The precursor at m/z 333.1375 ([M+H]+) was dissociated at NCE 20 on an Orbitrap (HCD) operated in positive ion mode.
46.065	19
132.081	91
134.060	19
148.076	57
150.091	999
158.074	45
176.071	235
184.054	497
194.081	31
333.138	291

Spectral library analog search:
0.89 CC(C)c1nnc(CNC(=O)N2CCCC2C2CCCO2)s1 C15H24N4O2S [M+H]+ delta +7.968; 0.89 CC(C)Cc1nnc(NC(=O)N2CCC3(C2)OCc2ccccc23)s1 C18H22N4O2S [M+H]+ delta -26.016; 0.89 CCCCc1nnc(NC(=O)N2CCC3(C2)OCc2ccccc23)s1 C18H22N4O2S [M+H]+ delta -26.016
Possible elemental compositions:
C16H20N4O2S (-1.4 ppm), C17H26Cl2O2 (-2.3 ppm), C8H19ClF2N8O2 (+4.4 ppm); 30 CHNOPSFCl formulas within 5 ppm
What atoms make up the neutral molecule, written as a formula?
C16H20N4O2S
Structure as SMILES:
C1(CO)CN(C(=O)Nc2nnc(CCCC)s2)c2ccccc21
